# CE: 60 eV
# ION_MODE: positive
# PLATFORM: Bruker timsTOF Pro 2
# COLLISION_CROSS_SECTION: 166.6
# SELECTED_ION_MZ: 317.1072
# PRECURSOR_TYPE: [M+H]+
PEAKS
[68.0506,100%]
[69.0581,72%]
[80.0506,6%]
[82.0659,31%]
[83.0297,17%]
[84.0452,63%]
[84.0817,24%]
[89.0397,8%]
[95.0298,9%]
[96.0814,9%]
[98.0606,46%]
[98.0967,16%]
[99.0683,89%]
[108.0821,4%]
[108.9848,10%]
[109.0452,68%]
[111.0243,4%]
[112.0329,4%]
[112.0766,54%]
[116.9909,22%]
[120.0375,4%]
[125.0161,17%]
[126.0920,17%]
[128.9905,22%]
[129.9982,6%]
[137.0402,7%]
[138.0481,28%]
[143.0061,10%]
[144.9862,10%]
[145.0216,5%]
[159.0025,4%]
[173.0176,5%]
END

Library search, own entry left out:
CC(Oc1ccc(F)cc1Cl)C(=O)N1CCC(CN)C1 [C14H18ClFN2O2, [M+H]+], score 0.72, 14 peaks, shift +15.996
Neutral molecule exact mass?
316.0990
Which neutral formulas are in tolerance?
C14H18ClFN2O3 (+2.9 ppm), C20H13FN2O (-4.0 ppm), C17H17ClN2O2 (+6.5 ppm), C12H20N4O2S2 (-9.0 ppm); 61 CHNOPSFCl formulas within 10 ppm
Identify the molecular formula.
C14H18ClFN2O3
Fragmentation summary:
112.0766 C6H10NO+, 109.0452 C7H6F+, 99.0683 C5H9NO+, 98.0606 C5H8NO+, 84.0452 C4H6NO+, 82.0659 C5H8N+, 69.0581 C4H7N+, 68.0506 C4H6N+
Which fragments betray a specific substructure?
109.0452 = fluorobenzyl
What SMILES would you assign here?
CC1OCCN(CCOc2ccc(F)cc2Cl)C1C(N)=O
